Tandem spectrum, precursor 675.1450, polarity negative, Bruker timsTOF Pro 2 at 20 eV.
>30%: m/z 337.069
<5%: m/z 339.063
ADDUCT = [2M-H]-
FORMULA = C15H18N2O3S2
FRAGMENTS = 337.069 C15H17N2O3S2-
